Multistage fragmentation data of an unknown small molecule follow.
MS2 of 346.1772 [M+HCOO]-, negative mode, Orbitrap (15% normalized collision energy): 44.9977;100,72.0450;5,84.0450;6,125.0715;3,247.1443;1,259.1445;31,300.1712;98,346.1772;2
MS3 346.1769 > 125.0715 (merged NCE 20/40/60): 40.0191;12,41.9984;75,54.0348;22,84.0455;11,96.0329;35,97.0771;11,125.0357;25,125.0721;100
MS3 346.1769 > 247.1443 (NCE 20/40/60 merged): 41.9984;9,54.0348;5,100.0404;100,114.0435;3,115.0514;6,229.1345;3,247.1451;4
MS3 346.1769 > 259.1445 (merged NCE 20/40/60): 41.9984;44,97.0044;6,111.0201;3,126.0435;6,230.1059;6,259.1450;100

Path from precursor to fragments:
C18H24N3O4- -(C12H15NO3)-> C6H9N2O-
{"formula": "C17H23N3O2", "smiles": "CCc1onc(C)c1NC(=O)NC(C)c1cc(C)cc(C)c1"}
